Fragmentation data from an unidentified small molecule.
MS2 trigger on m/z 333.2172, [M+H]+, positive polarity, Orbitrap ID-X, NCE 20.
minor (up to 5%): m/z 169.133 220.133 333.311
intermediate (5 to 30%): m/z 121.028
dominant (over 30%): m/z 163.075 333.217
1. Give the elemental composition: C19H28N2O3
2. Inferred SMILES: CC(C)Oc1ccc(C(=O)N2CCCN(C3CCOC3)CC2)cc1
